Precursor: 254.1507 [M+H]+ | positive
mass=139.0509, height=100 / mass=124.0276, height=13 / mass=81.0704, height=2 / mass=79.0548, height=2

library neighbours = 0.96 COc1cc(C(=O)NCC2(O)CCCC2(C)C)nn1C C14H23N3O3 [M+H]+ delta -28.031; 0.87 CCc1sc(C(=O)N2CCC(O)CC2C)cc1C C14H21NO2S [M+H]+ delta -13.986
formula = C12H19N3O3
fragments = 139.0509 C6H7N2O2+; 124.0276 C5H4N2O2+
smiles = COc1cc(C(=O)N2CCC(O)C2(C)C)nn1C
instrument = Bruker timsTOF Pro 2
collision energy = 40 eV
